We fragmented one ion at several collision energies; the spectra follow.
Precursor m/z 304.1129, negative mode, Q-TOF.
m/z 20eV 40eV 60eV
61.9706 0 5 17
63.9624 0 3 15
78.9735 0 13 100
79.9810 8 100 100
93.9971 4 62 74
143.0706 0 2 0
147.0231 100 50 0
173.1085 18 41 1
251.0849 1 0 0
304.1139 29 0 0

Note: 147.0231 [C4H7N2O2S-] is the top peak at low CE, replaced by 79.9810 [H2NO2S-] once the energy is high.
Which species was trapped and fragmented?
[M-H]-
Assign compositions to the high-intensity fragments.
173.1085 C11H13N2-, 147.0231 C4H7N2O2S-, 93.9971 CH4NO2S-, 79.9810 H2NO2S-, 78.9735 HNO2S-, 63.9624 O2S-, 61.9706 NOS-
Anyone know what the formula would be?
C15H19N3O2S
Inferred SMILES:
N(CCc1c[nH]c2c(C)cccc12)S(=O)(=O)CCCC#N
Molecule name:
3-cyano-N-[2-(7-methyl-1H-indol-3-yl)ethyl]propane-1-sulfonamide
